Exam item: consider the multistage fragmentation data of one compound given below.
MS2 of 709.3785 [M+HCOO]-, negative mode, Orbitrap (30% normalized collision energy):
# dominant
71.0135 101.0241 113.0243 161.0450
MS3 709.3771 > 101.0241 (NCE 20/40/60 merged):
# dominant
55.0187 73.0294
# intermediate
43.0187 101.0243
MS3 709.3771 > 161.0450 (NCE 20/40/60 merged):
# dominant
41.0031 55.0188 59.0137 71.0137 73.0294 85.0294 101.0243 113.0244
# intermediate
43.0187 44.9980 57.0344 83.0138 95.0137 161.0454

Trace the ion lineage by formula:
C37H57O13- -(C33H52O10)-> C4H5O3-
C37H57O13- -(C31H48O8)-> C6H9O5-
Formula	C36H56O11
Class	Lipids and lipid-like molecules > Steroids and steroid derivatives
Smiles	C=C(C)CCC(=O)C(C)(O)C1C(O)CC2(C)C3CC=C4C(CC(O)C(OC5OC(CO)C(O)C(O)C5O)C4(C)C)C3(C)C(=O)CC12C
